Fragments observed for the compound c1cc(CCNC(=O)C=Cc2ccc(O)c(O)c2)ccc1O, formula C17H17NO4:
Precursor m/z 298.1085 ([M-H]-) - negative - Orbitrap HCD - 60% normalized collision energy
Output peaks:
**above 30% of base peak** 135.0444 [C8H7O2-]
**5-30%** 107.0497 [C7H7O-] / 134.0367 [C8H6O2-] / 136.0761 [C8H10NO-] / 148.0523 [C9H8O2-] / 178.0501 [C9H8NO3-] / 190.0501 [C10H8NO3-]
**below 5%** 41.9980 [CNO-] / 133.0289 [C8H5O2-] / 136.0397 / 147.0444 [C9H7O2-] / 161.0237 [C9H5O3-]
